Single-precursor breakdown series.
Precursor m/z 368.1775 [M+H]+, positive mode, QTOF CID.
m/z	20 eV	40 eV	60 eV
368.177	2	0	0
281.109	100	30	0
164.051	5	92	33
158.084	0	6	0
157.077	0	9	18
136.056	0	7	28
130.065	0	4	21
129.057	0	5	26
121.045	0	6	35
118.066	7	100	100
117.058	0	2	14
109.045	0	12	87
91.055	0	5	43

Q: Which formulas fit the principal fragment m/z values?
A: 281.109 C17H14FN2O+; 164.051 C9H7FNO+; 136.056 C8H7FN+; 130.065 C9H8N+; 129.057 C9H7N+; 109.045 C7H6F+
Q: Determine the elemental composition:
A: C21H22FN3O2
Q: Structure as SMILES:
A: Fc1ccc(-c2cnc(CNc3ccccc3CN3CCOCC3)o2)cc1
